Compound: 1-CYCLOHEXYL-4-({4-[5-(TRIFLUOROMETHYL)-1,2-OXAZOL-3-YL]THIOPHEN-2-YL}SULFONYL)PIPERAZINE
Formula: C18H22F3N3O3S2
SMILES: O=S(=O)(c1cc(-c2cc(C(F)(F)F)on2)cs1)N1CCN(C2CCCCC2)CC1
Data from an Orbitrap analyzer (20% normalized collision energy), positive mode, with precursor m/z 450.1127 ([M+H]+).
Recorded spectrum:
50.0137 : 2.1
149.0375 : 2.1 C4H9N2O2S+
368.0343 : 16.6 C12H13F3N3O3S2+
450.1125 : 100.0 C18H23F3N3O3S2+
